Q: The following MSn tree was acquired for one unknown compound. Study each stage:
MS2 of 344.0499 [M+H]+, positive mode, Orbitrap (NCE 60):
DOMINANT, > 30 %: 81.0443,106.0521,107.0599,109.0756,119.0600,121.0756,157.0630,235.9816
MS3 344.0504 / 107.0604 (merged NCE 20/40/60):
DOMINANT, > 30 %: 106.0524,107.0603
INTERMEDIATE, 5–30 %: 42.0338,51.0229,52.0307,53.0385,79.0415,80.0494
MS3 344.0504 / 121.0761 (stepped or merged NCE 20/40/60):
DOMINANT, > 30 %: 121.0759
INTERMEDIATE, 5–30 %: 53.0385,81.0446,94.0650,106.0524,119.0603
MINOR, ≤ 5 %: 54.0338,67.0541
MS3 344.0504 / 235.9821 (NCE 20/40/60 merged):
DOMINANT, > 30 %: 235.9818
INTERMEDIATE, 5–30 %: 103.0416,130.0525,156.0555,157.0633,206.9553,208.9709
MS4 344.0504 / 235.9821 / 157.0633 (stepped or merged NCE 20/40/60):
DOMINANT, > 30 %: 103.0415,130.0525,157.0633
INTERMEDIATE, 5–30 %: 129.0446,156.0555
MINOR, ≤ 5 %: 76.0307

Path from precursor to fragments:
C15H15BrN5+, minus C9H8BrN3 gives C6H7N2+
C15H15BrN5+, minus C8H6BrN3 gives C7H9N2+
C15H15BrN5+, minus C6H8N2 gives C9H7BrN3+, minus Br gives C9H7N3+
1. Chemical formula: C15H14BrN5
2. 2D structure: Brc1ccc2ncnc(N3CC(Cn4ccnc4)C3)c2c1
